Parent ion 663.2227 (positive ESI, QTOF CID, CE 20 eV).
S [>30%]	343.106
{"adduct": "[2M+Na]+", "formula": "C19H16N2O3", "precursor_ion": "C38H32N4NaO6+", "rdbe": "13"}
